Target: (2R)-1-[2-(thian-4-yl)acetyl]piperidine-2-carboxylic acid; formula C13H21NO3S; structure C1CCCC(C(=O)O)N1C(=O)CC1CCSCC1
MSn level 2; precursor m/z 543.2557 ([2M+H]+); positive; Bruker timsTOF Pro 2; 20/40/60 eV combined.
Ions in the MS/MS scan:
[99.026,8.9] | [115.057,6.0] | [115.062,18.5] | [130.086,22.4] | [143.054,49.5] | [272.132,100.0]
Collision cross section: 217.8
